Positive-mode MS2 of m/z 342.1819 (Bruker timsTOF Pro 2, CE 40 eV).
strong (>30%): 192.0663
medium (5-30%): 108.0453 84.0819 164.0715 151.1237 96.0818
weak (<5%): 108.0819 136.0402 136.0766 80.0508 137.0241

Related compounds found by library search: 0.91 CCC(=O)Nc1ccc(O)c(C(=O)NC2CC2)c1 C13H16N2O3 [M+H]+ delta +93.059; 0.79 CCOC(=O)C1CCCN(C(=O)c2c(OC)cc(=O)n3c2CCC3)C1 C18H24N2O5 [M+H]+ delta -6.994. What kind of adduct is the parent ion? [M+H]+. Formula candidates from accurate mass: C19H23N3O3 (+2.0 ppm), C11H27N5O5S (+3.9 ppm), C15H19N9O (+9.9 ppm); 42 CHNOPSFCl formulas within 10 ppm. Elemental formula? C19H23N3O3. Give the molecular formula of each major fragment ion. 192.0663 C10H10NO3+; 164.0715 C9H10NO2+; 151.1237 C9H15N2+; 108.0453 C6H6NO+; 84.0819 C5H10N+. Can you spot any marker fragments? 84.0819 = tetrahydropyridinium (piperidine type). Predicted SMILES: CCC(=O)Nc1ccc(O)c(C(=O)N2CCC(n3cccc3)CC2)c1.
